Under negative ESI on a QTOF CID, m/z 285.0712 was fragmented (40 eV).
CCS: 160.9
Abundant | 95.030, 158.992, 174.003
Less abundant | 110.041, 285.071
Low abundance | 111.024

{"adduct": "[M-H]-", "formula": "C12H15FN2O3S", "smiles": "C1CCCC(NS(=O)(=O)c2ccc(F)cc2)C(=O)N1"}
